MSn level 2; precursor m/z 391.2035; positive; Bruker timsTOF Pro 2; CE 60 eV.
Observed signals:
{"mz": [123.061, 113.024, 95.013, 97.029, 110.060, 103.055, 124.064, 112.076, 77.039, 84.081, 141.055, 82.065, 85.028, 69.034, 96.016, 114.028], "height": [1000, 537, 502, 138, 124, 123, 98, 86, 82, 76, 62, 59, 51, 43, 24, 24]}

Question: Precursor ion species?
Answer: [M+H]+
Question: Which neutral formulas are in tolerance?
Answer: C21H27FN2O4 (+1.9 ppm), C17H31F4O3P (+3.9 ppm), C16H28ClFN6O2 (+4.1 ppm), C16H33F2O6P (-5.3 ppm), C14H30N8OS2 (-5.6 ppm); 81 CHNOPSFCl formulas within 10 ppm
Question: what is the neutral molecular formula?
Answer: C21H27FN2O4
Question: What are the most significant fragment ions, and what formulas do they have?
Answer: 123.061 C8H8F+; 110.060 C6H8NO+; 103.055 C8H7+; 97.029 C5H5O2+; 95.013 C5H3O2+
Question: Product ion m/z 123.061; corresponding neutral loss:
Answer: C13H20N2O4
Question: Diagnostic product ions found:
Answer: 84.081 = tetrahydropyridinium (piperidine type); 77.039 = phenyl
Question: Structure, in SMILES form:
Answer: C1(C(=O)OCC)(C(=O)N2CCC(C(=O)NCc3ccc(C)c(F)c3)CC2)CC1
Question: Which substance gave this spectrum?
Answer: ethyl 1-(4-{[(3-fluoro-4-methylphenyl)methyl]carbamoyl}piperidine-1-carbonyl)cyclopropane-1-carboxylate
